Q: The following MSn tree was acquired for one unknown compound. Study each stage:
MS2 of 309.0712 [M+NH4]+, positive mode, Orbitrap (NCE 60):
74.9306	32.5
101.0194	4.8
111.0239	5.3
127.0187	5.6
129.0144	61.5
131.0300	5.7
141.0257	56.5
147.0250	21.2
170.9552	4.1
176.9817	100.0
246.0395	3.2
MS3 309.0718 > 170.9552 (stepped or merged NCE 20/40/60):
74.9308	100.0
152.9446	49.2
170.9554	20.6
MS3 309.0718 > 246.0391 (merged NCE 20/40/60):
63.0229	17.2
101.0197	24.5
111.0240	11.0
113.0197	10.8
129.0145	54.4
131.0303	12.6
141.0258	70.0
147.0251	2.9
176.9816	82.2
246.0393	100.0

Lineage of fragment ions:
C11H15F2N2O4S+ -(CH5NO2)-> C10H10F2NO2S+
formula	C11H11F2NO4S
smiles	c1cc(F)c(S(=O)(=O)N2CCCC2C(=O)O)c(F)c1
